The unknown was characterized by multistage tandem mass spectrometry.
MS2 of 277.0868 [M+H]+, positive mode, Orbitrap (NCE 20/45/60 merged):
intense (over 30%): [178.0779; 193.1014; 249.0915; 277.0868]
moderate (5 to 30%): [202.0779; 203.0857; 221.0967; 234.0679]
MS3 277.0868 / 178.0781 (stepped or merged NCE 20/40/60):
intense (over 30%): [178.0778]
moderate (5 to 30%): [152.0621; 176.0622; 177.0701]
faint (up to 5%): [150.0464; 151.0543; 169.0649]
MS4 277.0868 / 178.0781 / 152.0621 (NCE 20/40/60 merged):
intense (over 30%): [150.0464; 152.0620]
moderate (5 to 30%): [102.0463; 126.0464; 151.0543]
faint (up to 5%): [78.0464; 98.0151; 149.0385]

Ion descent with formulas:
C18H13O3+, minus C4H3O3 gives C14H10+, minus C2H2 gives C12H8+
1. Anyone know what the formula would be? C18H12O3
2. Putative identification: Tanshinone I
3. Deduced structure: c1ccc2c3c(ccc2c1C)-c1occ(C)c1C(=O)C3=O
